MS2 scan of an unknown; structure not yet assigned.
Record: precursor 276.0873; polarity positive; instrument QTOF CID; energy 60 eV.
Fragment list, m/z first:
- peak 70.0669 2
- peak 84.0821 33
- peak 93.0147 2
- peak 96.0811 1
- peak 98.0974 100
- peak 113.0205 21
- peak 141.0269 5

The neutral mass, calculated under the [M+H]+ assumption, is 276.0873 - 1.0073 = 275.0800 Da.
Mass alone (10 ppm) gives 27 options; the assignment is C12H15F2NO2S, error +3.2 ppm, RDBE 5.
Explaining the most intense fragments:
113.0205 C6H3F2+, loss of C6H13NO2S
98.0974 C6H12N+, loss of C6H4F2O2S
84.0821 C5H10N+, loss of C7H6F2O2S; tetrahydropyridinium (piperidine type)
Fragment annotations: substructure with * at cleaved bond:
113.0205 *c1ccc(F)c(F)c1
98.0974 *N1CCC(C)CC1
84.0821 *C1CCN(*)CC1
With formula C12H15F2NO2S, the structure that explains the spectrum is CC1CCN(S(=O)(=O)c2ccc(F)c(F)c2)CC1.
